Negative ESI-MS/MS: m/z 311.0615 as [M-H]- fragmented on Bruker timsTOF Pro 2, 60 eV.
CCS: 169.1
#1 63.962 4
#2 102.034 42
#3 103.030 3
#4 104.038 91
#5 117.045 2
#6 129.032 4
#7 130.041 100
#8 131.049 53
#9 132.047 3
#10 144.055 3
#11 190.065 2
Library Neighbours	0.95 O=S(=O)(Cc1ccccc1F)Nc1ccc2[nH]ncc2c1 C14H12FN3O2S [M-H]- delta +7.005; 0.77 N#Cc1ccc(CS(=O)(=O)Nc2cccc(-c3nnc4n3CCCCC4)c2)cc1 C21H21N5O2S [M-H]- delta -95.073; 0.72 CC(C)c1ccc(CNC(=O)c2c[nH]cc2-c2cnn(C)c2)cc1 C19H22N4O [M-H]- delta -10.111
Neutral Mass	312.0681
Candidate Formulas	C23H8N2 (+0.1 ppm), C15H12N4O2S (+2.2 ppm), C13H17N2O3PS (-3.1 ppm); 74 CHNOPSFCl formulas within 10 ppm
Formula	C15H12N4O2S
Smiles	N#Cc1ccccc1CS(=O)(=O)Nc1ccc2[nH]ncc2c1
Name	1-(2-cyanophenyl)-N-(1H-indazol-5-yl)methanesulfonamide
